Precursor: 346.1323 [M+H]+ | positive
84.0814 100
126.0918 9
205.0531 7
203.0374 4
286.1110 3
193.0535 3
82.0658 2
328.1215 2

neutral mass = 345.1244
formula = C18H20ClN3O2
fragments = 286.1110 C16H17ClN3+; 205.0531 C11H10ClN2+; 203.0374 C11H8ClN2+; 126.0918 C7H12NO+; 84.0814 C5H10N+
smiles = CC(=O)N1CCC(C)(C(=O)Nc2cccc3c(Cl)c(C)cnc23)C1
name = 1-acetyl-N-(4-chloro-3-methylquinolin-8-yl)-3-methylpyrrolidine-3-carboxamide
instrument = Bruker timsTOF Pro 2
collision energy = 40 eV
ccs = 175.0
